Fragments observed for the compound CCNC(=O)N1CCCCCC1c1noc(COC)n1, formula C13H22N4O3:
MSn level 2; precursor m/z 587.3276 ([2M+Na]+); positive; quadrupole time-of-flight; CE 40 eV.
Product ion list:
98.096; 38 C6H12N+ / 137.033; 7 C4H6N2NaO2+ / 169.134; 10 C9H17N2O+ / 191.115; 7 C9H16N2NaO+ / 305.159; 100 C13H22N4NaO3+
